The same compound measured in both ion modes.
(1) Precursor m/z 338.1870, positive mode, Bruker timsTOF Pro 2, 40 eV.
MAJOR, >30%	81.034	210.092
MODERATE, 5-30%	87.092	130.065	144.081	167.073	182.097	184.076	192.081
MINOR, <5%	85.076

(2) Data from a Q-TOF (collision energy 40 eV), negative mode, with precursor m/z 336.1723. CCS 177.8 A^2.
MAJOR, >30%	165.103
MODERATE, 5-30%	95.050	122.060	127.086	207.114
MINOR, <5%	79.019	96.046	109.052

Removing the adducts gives 337.1797 from 338.1870 as [M+H]+; 337.1796 from 336.1723 as [M-H]-.
formula	C20H23N3O2
fragments	from the [M+H]+ precursor, 210.092 C14H12NO+; 184.076 C12H10NO+; 130.065 C9H8N+; 87.092 C4H11N2+; 81.034 C5H5O+
smiles	O=C(CCc1c[nH]c2ccccc12)N1CCN(Cc2ccco2)CC1
